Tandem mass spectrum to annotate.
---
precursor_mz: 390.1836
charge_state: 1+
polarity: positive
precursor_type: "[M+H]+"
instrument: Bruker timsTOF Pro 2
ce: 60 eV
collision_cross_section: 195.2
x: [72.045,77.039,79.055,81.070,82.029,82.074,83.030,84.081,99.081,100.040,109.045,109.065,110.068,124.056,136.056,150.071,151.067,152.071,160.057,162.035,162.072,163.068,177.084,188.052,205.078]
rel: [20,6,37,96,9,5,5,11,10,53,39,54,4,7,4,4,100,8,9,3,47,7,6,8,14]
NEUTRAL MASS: 389.1751
DIAGNOSTIC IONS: 109.045 = fluorobenzyl
FORMULA: C20H24FN3O4
RDBE: 10
SMILES: COC(=O)CC1(NC(=O)CCc2nc(-c3ccc(F)c(C)c3)no2)CCCC1
